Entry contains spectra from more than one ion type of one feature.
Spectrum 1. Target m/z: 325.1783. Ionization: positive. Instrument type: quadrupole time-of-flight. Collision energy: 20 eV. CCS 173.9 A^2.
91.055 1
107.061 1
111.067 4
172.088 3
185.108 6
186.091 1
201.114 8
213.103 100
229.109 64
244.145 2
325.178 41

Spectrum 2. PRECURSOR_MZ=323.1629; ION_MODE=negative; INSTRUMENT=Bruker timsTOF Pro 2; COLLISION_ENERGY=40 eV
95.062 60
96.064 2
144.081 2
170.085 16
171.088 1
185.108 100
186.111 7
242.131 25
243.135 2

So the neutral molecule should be 324.1710 from 325.1783 as [M+H]+, 324.1702 from 323.1629 as [M-H]-.
Chemical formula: C17H20N6O. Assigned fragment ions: from the [M+H]+ precursor, 229.109 C12H13N4O+, 213.103 C13H13N2O+, 201.114 C11H13N4+, 185.108 C12H13N2+, 111.067 C4H7N4+. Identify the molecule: 4-[(3,5-dimethyl-1H-pyrazol-1-yl)methyl]-N-methyl-N-[(4H-1,2,4-triazol-3-yl)methyl]benzamide. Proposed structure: Cc1cc(C)n(Cc2ccc(C(=O)N(C)Cc3nnc[nH]3)cc2)n1.
